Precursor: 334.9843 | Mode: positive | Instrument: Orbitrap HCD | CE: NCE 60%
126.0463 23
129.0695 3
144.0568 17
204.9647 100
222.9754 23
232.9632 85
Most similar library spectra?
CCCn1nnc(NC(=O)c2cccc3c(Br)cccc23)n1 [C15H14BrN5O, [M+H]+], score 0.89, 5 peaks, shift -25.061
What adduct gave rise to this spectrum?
[M+H]+
Write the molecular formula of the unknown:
C14H11BrN2OS
Fragment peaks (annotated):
204.9647 C10H6Br+, 126.0463 C10H6+
Structure, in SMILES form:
O=C(NC1=NCCS1)c1cccc2c(Br)cccc12
